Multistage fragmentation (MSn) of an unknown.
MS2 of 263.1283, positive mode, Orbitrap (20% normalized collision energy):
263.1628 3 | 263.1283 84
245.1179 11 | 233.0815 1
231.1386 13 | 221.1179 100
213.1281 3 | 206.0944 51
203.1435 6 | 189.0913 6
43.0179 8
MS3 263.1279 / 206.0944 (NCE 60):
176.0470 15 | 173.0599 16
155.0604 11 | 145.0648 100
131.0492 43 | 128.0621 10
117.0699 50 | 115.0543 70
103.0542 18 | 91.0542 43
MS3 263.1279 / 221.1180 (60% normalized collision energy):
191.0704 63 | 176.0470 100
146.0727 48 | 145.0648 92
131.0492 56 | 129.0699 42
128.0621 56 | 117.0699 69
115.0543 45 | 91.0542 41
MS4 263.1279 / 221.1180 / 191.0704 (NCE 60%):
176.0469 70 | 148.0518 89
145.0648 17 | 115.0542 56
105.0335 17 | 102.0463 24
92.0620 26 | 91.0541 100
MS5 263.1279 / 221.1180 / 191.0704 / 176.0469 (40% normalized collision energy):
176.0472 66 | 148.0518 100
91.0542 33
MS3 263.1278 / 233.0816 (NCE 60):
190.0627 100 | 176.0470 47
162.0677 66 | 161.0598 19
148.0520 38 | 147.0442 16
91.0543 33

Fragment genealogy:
C15H19O4+, minus C3H5O gives C12H14O3+
C15H19O4+, minus C2H2O gives C13H17O3+, minus C2H6 gives C11H11O3+, minus CH3 gives C10H8O3+
C15H19O4+, minus C2H6 gives C13H13O4+
- Ion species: [M+H]+
- What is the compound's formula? C15H18O4
- Annotated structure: CC1(C)C=Cc2c(c(OC)cc(C(C)=O)c2OC)O1
